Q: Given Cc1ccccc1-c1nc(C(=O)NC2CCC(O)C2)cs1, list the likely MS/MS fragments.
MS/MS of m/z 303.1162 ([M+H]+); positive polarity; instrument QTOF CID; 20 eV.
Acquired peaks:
201.049 25 C11H9N2S+
202.033 492 C11H8NOS+
219.059 999 C11H11N2OS+
220.055 177
285.106 704 C16H17N2OS+
303.116 464 C16H19N2O2S+
